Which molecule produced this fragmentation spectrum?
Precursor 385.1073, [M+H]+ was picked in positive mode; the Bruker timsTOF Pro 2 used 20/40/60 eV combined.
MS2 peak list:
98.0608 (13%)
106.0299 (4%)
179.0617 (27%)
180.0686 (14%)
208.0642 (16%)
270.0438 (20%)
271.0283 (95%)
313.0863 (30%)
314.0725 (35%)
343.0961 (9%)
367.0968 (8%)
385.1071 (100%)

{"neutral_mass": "384.0989", "precursor_ion": "C19H18ClN4O3+", "formula": "C19H17ClN4O3", "name": "1-[1-(3-chlorophenyl)-5-(furan-2-yl)-1H-pyrazole-3-carbonyl]-1,4-diazepan-5-one", "smiles": "O=C1CCN(C(=O)c2cc(-c3ccco3)n(-c3cccc(Cl)c3)n2)CCN1"}
